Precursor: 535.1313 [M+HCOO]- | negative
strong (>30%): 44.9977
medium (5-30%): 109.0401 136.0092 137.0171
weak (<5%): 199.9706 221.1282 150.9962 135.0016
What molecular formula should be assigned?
C22H26N4O5S2
Which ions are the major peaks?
137.0171 C6H5N2S-, 136.0092 C6H4N2S-, 109.0401 C5H5N2O-
Please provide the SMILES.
C1CC(C(=O)NCc2ccc(C)o2)CCN1S(=O)(=O)c1cc(-c2noc(C3CC3)n2)sc1C
Instrument:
Orbitrap ID-X
Energy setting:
NCE 60
